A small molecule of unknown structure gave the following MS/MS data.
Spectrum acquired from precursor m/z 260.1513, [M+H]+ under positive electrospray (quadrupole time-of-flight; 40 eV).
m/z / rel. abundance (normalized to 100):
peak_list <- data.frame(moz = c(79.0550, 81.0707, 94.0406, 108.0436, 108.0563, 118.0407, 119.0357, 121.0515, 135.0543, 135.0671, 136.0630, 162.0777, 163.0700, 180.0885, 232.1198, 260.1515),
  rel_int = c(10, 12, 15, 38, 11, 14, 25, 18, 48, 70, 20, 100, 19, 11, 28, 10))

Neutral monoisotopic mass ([M+H]+): 260.1513 - 1.0073 = 259.1440 Da
The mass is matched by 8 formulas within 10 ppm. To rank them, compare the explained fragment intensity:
C13H17N5O +2.8 ppm, 96%
C10H18FN5O2 -1.7 ppm, 24%
C11H22N3O2P -3.6 ppm, 15%
C13H25NS2 +4.6 ppm, 14%
C12H21NO5 +7.9 ppm, 11%
Top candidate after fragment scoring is C13H17N5O at +2.8 ppm with RDBE 8.
Fragments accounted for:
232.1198 C11H14N5O+, loss of ethylene (C2H4)
162.0777 C7H8N5+, loss of C6H10O
136.0630 C5H6N5+, loss of C8H12O; protonated adenine
121.0515 C5H5N4+, loss of C8H13NO
119.0357 C5H3N4+, loss of C8H15NO
Record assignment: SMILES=c1nc(N2CCOCC3(CCC3)C2)c2[nH]cnc2n1; formula=C13H17N5O
